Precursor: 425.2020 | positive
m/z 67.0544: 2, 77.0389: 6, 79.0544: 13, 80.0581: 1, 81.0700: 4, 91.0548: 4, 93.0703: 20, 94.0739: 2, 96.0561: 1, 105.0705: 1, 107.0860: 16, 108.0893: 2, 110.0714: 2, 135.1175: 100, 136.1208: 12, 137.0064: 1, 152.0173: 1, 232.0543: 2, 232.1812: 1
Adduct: [M+H]+
Neutral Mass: 424.1933
Candidate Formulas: C23H28N4O2S (+3.4 ppm), C12H28ClF3N8O3 (+5.2 ppm), C17H33FN4O3S2 (-7.3 ppm); 133 CHNOPSFCl formulas within 10 ppm
Formula: C23H28N4O2S
Smiles: Cn1ccc(NC(=O)c2ccccc2SCC(=O)NC23CC4CC(CC(C4)C2)C3)n1
Instrument: Bruker timsTOF Pro 2
Collision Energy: 60 eV
Ccs: 205.6
